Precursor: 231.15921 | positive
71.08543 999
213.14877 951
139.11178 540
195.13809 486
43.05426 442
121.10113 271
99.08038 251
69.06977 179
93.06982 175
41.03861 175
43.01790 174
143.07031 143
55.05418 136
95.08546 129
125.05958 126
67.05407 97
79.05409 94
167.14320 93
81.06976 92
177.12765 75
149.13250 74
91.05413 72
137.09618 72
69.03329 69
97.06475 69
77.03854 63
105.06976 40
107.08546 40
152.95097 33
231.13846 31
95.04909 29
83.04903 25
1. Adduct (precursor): [M+H]+
2. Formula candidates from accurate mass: C12H22O4 (+0.5 ppm)
3. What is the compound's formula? C12H22O4
4. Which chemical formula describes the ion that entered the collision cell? C12H23O4+
5. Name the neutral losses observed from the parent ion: H2O (water) to 213.14877; H4O2 (two waters) to 195.13809
6. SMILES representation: CC(C(=O)O)C1CCC(C(C)C(O)CC)O1
7. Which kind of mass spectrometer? Orbitrap ID-X, MSn scans merged into one pseudo-MS2
8. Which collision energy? merged NCE 15/20/40/60
